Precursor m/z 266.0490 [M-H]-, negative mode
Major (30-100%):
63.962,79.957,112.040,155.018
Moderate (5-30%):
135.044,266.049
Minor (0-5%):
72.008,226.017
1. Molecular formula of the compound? C12H13NO4S
2. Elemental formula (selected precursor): C12H12NO4S-
3. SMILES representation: O=S(=O)(Cc1ccccc1)N(CC#C)CC(=O)O
4. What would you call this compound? 2-[N-(prop-2-yn-1-yl)phenylmethanesulfonamido]acetic acid
5. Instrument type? Bruker timsTOF Pro 2
6. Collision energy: 20/40/60 eV combined
7. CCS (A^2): 157.6
